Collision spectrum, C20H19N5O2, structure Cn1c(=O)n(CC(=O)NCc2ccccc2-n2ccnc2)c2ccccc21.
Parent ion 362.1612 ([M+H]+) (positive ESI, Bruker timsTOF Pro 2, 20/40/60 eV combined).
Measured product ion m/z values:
92.0501 7
103.0548 7
130.0656 20 C9H8N+
133.0765 20 C8H9N2+
156.0686 11 C10H8N2+
157.0765 31 C10H9N2+
161.0716 85 C9H9N2O+
362.1625 100 C20H20N5O2+
